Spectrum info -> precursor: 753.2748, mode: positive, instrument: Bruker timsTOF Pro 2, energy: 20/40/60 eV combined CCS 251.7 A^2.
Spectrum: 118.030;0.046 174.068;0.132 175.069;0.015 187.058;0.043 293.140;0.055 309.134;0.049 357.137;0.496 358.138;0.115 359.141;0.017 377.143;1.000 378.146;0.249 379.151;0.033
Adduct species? [2M+H]+
Elemental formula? C18H18F2N4O3
How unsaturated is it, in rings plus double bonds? 11
Proposed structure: CCn1nnc2cc(C(=O)NCc3ccc(OC(F)F)c(OC)c3)ccc21
